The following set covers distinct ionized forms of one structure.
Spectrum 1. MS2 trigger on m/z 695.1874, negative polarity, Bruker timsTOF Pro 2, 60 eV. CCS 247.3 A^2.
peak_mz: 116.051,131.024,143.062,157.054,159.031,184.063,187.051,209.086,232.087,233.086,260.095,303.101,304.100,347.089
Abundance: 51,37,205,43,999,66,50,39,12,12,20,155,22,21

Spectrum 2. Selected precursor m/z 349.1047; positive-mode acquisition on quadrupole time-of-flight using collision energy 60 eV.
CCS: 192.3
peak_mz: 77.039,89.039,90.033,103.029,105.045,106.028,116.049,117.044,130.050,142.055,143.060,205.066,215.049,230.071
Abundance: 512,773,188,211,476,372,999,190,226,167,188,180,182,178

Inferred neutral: 348.0973 from 695.1874 as [2M-H]-, 348.0974 from 349.1047 as [M+H]+
Formula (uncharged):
C17H12N6O3
Major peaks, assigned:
from the [M+H]+ precursor, 142.055 C9H6N2+; 103.029 C6H3N2+; 77.039 C6H5+
Best-matching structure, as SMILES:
O=C(O)c1cc(C(=O)Nc2ccc3[nH]nnc3c2)n(-c2ccccc2)n1
